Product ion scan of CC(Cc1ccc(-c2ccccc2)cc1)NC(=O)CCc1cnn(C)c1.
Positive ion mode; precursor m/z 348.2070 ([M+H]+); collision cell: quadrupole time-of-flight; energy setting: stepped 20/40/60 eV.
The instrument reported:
m/e | 95.0609 | 137.0714 | 152.0627 | 154.0778 | 155.0870 | 165.0707 | 167.0862 | 178.0782 | 179.0852 | 180.0933 | 193.1015 | 195.1175 | 212.1441 | 348.2079
int | 246 | 51 | 118 | 26 | 25 | 163 | 1000 | 33 | 26 | 31 | 31 | 305 | 76 | 692
assignment | C5H7N2+ | C7H9N2O+ | C12H8+ | C12H10+ | C12H11+ | C13H9+ | C13H11+ | C14H10+ | C14H11+ | C14H12+ | C15H13+ | C15H15+ | C15H18N+ | C22H26N3O+
CCS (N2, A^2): 177.7
